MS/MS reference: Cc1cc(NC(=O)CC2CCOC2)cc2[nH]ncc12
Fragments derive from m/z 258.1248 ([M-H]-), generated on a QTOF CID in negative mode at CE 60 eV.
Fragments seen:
Mid-size peaks: [105.047 117.047 118.055 129.045 130.040 158.074 172.053]
Big peaks: [145.065]
